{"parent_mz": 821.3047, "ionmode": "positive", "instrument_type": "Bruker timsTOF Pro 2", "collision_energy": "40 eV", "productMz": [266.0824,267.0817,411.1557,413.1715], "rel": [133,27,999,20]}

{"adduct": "[2M+H]+", "formula": "C22H22N2O6", "fragments": "411.1557 C22H23N2O6+; 266.0824 C16H12NO3+", "smiles": "c1ccc(C(=O)N2CCC(O)(C(=O)O)CC2)cc1NC(=O)C1Cc2ccccc2O1"}
